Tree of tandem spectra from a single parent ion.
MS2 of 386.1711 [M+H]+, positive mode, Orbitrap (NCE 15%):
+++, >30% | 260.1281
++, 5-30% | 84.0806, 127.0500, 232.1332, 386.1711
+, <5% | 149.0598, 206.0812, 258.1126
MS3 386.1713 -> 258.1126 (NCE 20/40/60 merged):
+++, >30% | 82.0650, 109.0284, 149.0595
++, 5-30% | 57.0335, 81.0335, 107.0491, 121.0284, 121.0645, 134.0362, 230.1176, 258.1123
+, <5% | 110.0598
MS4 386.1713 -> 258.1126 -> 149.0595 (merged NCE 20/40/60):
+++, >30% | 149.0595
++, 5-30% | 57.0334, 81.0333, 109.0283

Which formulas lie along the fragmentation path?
C20H24N3O5+ -(C5H8N2O2)-> C15H16NO3+ -(C6H7NO)-> C9H9O2+
FORMULA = C20H23N3O5
SMILES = COc1cnc(OC2CCN(C(=O)C3Oc4ccccc4OC3C)CC2)nc1
